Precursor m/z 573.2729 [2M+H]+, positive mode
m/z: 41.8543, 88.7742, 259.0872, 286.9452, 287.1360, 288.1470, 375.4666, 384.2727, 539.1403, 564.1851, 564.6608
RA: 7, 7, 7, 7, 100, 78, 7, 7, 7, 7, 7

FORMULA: C16H18N2O3
PRECURSOR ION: C32H37N4O6+
INSTRUMENT: Bruker timsTOF Pro 2
COLLISION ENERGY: 20 eV
CCS: 223.1
